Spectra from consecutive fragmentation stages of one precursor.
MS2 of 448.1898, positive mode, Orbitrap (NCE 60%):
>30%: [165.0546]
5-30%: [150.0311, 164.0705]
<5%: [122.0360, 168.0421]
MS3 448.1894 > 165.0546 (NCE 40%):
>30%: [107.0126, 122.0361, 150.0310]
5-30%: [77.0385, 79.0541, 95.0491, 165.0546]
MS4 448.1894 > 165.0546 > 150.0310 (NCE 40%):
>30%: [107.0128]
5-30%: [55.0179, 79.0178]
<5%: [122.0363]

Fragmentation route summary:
C22H30N3O5S+ -(C13H21N3O2S)-> C9H9O3+ -(CH3)-> C8H6O3+
Q: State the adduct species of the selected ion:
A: [M+H]+
Q: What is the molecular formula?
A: C22H29N3O5S
Q: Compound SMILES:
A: COc1cccc(OC)c1C(=O)NCCS(=O)(=O)N1CCN(Cc2ccccc2)CC1
